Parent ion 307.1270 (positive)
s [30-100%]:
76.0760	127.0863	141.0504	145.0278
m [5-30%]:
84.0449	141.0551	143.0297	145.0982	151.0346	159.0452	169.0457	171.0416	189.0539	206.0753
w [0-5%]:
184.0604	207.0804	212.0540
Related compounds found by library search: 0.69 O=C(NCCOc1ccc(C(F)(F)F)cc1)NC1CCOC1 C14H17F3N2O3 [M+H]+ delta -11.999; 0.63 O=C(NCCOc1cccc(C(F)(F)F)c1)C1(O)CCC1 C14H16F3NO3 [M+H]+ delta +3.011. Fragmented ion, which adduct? [M+H]+. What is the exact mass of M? 306.1191. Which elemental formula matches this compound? C13H17F3N2O3. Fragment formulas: 145.0278 C9H5O2+, 141.0504 C8H7F2+, 76.0760 C3H10NO+. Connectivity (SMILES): CC(O)CNC(=O)NCCOc1ccc(C(F)(F)F)cc1. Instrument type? Bruker timsTOF Pro 2. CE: 40 eV. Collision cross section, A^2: 170.0.
